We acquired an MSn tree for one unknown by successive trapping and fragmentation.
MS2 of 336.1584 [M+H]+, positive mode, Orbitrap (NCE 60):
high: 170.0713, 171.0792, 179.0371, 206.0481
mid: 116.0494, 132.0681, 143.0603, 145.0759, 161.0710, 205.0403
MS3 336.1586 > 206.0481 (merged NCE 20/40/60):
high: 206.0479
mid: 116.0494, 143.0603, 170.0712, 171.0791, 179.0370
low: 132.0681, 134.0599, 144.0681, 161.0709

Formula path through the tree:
C16H23ClN5O+ -(C6H14N2O)-> C10H9ClN3+
1. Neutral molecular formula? C16H22ClN5O
2. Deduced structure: Cc1ccc(CNC(=O)NCC(C)(C)C)c(-n2cc(Cl)cn2)n1
